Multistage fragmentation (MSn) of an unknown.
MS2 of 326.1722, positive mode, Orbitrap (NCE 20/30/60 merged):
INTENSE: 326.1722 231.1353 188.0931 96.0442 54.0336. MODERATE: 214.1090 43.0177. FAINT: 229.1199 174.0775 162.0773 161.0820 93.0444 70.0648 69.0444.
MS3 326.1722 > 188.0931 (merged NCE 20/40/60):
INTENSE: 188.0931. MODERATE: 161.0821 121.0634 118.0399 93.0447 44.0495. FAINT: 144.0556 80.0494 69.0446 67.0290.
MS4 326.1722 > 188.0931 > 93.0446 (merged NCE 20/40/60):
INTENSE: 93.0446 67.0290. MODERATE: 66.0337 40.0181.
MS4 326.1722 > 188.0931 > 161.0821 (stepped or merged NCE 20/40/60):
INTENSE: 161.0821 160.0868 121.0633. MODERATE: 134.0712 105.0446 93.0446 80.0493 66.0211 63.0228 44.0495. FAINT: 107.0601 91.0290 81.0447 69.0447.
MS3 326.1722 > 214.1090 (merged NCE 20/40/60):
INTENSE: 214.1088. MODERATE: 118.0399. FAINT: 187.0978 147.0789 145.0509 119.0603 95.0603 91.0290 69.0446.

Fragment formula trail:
C16H20N7O+ -(C7H10N2O)-> C9H10N5+ -(C4H5N3)-> C5H5N2+
C16H20N7O+ -(C7H10N2O)-> C9H10N5+ -(CHN)-> C8H9N4+
C16H20N7O+ -(C5H8N2O)-> C11H12N5+
Q: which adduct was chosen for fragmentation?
[M+H]+
So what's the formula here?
C16H19N7O
Write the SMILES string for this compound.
Cc1oncc1CN1CCN(c2cc(-n3cccn3)ncn2)CC1
